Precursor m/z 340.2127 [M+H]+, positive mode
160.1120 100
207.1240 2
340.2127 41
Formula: C19H25N5O. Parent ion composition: C19H26N5O+. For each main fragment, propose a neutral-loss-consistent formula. 160.1120 C11H14N+. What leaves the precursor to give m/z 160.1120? C8H12N4O. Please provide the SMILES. c12ccccc1CCN(C(C)C(=O)NC1CCCn3nc(C)nc31)C2. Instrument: Orbitrap ID-X. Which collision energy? NCE 20.
